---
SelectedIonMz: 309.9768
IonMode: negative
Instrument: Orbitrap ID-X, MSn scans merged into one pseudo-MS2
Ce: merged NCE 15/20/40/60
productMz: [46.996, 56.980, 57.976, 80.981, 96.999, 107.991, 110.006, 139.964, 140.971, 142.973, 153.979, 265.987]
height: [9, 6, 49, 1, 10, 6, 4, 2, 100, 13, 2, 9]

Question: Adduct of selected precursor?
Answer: [M-H]-
Question: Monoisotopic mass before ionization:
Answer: 310.9841
Question: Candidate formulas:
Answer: C13H10ClNO2S2 (-0.2 ppm), C7H9ClF3NO5S (-0.4 ppm), C8H2ClF4N5O2 (+2.4 ppm); 37 CHNOPSFCl formulas within 5 ppm
Question: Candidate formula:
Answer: C13H10ClNO2S2
Question: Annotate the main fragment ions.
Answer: 142.973 C6H4ClS-, 140.971 C5H3NS2-, 46.996 CH3S-
Question: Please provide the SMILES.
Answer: O=C(O)CSc1cccnc1Sc1ccc(Cl)cc1
